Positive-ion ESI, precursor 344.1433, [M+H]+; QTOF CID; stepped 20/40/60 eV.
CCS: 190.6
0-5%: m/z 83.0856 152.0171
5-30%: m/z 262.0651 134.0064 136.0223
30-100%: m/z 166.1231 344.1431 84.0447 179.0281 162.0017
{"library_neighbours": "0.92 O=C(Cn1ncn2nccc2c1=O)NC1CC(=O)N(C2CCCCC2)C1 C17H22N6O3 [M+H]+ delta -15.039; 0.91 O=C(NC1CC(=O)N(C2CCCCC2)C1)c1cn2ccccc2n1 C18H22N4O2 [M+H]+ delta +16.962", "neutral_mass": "343.1354", "formula": "C18H21N3O2S", "smiles": "C1CCCCC1N1CC(NC(=O)c2cnc3ccsc3c2)CC1=O"}
